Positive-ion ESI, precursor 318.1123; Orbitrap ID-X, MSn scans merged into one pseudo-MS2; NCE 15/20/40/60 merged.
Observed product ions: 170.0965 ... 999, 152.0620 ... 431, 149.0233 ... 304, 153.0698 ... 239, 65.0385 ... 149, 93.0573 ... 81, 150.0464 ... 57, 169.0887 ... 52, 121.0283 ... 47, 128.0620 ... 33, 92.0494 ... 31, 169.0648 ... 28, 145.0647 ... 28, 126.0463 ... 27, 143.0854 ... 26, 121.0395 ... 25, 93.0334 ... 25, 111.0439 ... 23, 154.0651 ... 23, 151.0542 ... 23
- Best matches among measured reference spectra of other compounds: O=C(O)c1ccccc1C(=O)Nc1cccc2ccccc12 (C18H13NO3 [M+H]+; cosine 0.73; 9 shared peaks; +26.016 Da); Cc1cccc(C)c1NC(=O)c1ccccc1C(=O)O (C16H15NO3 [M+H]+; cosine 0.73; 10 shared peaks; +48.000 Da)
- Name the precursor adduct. [M+H]+
- Calc. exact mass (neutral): 317.1052
- What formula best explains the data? C20H15NO3
- Which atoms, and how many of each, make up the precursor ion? C20H16NO3+
- What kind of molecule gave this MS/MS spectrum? Benzene and substituted derivatives / Anilides
- Name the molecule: Kartogenin
- Top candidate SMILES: O=C(O)c1ccccc1C(=O)Nc1ccc(-c2ccccc2)cc1
